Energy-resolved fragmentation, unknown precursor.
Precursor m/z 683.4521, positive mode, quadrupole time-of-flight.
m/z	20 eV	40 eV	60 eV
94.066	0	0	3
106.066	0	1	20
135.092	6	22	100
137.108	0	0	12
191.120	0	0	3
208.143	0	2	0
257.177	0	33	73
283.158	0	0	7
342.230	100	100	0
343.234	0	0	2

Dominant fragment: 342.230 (C19H28N5O+) at low energy, 135.092 (C8H11N2+) at high energy.
Q: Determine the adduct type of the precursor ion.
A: [2M+H]+
Q: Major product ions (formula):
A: 342.230 C19H28N5O+; 257.177 C15H21N4+; 137.108 C8H13N2+; 135.092 C8H11N2+; 106.066 C7H8N+
Q: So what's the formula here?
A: C19H27N5O
Q: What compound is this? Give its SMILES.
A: n1cc2c(n1C)CCCC2NCc1ccc(NC(=O)NC(C)C)cc1
